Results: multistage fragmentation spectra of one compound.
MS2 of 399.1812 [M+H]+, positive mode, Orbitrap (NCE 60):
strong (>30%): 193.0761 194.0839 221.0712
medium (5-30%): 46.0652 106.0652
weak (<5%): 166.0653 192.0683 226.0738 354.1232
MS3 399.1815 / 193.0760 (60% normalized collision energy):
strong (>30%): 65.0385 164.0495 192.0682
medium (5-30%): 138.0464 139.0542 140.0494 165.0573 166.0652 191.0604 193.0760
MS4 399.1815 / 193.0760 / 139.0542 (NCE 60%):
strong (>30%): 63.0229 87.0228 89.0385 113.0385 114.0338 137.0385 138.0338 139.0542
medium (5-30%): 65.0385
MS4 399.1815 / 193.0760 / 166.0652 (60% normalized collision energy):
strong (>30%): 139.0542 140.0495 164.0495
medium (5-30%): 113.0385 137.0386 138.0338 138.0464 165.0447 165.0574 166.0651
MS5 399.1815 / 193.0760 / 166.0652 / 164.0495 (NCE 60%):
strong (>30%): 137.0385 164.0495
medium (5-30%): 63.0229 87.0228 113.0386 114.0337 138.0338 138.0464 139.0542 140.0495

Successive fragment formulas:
C24H23N4O2+, minus C11H14N2O2 gives C13H9N2+, minus C2H2N2 gives C11H7+
C24H23N4O2+, minus C11H14N2O2 gives C13H9N2+, minus CHN gives C12H8N+, minus H2 gives C12H6N+
{"formula": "C24H22N4O2", "smiles": "CN(C)C(=O)Cc1ccc(NC(=O)c2ccc(-n3cnc4ccccc43)cc2)cc1"}
